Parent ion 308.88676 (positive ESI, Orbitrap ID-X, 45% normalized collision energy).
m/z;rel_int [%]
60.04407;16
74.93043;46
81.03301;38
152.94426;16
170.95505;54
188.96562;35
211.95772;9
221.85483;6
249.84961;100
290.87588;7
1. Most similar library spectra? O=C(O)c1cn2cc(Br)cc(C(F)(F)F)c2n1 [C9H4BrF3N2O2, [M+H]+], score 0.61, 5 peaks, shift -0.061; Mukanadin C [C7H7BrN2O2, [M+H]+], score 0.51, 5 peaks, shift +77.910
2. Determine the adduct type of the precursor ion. [M+H]+
3. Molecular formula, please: C7H6Br2N2O2
4. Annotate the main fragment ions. 290.87588 C7H5Br2N2O+; 249.84961 C5H2Br2NO+; 221.85483 C4H2Br2N+; 211.95772 C7H5BrN2O+; 188.96562 C5H6BrN2O+; 170.95505 C5H4BrN2+; 60.04407 C2H6NO+
5. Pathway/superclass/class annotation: Alkaloids > Histidine alkaloids
6. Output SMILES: O=C1NCC(O)n2c1cc(Br)c2Br
7. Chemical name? 6,7-dibromo-4-hydroxy-1H,2H,3H,4H-pyrrolo[1,2-a]pyrazin-1-one
